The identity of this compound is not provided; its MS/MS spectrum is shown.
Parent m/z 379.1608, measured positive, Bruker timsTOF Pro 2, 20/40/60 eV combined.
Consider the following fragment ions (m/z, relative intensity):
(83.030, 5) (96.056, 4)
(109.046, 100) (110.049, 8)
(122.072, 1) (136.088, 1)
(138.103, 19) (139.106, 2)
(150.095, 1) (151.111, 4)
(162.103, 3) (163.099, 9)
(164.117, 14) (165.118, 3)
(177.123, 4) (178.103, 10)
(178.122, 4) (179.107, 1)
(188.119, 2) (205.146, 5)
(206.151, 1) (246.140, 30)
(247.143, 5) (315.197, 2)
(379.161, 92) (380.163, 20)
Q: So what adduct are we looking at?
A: [M+H]+
Q: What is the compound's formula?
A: C18H23FN4O2S
Q: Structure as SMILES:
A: O=S(=O)(Cc1ccccc1F)N1CCCC1c1nnc2n1CCCCC2
